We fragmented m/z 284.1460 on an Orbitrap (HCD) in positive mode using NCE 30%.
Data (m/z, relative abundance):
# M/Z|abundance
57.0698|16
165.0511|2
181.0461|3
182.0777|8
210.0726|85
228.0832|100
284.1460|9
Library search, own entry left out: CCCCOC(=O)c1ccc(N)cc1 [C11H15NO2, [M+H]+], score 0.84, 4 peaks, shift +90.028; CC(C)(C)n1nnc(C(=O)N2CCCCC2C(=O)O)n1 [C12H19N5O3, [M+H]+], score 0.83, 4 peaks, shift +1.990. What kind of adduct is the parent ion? [M+H]+. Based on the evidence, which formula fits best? C15H19F2NO2. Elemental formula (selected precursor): C15H20F2NO2+. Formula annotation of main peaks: 228.0832 C11H12F2NO2+; 210.0726 C11H10F2NO+; 182.0777 C10H10F2N+; 57.0698 C4H9+. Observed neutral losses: C4H8 (butene) to 228.0832. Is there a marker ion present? 57.0698 = butyl cation. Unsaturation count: 6. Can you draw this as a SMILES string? CC(C)(C)N1CC(C(=O)O)C(c2ccc(F)cc2F)C1.
